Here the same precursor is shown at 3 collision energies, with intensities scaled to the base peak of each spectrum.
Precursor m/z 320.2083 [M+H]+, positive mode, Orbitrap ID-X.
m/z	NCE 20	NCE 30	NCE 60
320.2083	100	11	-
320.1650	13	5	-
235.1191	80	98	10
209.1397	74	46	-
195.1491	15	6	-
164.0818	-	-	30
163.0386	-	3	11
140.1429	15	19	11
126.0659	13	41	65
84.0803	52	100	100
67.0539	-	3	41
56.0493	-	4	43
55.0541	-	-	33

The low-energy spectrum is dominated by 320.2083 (C16H26N5O2+), the high-energy spectrum by 84.0803 (C5H10N+).
{"fragments": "235.1191 C11H15N4O2+; 209.1397 C10H17N4O+; 195.1491 C11H19N2O+; 164.0818 C8H10N3O+; 126.0659 C5H8N3O+; 84.0803 C5H10N+; 67.0539 C5H7+; 56.0493 C3H6N+", "formula": "C16H25N5O2", "name": "N-CYCLOPENTYL-4-[(3-METHOXYPYRAZIN-2-YL)AMINO]PIPERIDINE-1-CARBOXAMIDE", "smiles": "COc1nccnc1NC1CCN(C(=O)NC2CCCC2)CC1"}
